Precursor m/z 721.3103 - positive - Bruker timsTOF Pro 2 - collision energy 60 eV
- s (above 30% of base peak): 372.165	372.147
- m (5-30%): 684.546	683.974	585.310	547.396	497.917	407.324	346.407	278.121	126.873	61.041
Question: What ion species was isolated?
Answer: [2M+Na]+
Question: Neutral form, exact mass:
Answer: 349.1602
Question: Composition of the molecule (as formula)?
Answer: C18H21F2N3O2
Question: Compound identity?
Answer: (2S,3S)-N-[2-(3,4-difluorophenyl)ethyl]-2-(1,5-dimethyl-1H-pyrazol-4-yl)oxolane-3-carboxamide
Question: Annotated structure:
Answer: Cc1c(C2OCCC2C(=O)NCCc2ccc(F)c(F)c2)cnn1C
